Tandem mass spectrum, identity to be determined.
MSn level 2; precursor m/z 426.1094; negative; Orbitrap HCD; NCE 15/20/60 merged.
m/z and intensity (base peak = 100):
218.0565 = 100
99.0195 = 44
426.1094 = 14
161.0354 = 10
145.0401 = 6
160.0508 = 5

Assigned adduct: [M-H]-. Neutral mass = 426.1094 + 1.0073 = 427.1167 Da.
A 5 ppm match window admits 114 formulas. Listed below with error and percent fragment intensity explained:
C16H18F5N3O5 0.0 ppm, 100%
C24H17N3O5 -0.3 ppm, 100%
C14H15F2N9O5 +0.6 ppm, 100%
C16H21N5O7S +1.2 ppm, 100%
Fragment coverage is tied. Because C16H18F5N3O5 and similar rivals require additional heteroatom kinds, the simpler C24H17N3O5 is chosen (-0.3 ppm; RDBE 18).
Product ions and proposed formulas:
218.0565 C10H8N3O3-, loss of C14H8O2
160.0508 C8H6N3O-, loss of C16H10O4
145.0401 C8H5N2O-, loss of C16H11NO4
Give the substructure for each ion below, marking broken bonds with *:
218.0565 *OCC(=O)Nc1nnc(-c2ccccc2)o1
160.0508 *Nc1nnc(-c2ccccc2)o1
145.0401 *c1nnc(-c2ccccc2)o1
Answer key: LtaS-IN-1 (C24H17N3O5); SMILES O=C(COC(=O)Cc1coc2ccc3ccccc3c12)Nc1nnc(-c2ccccc2)o1
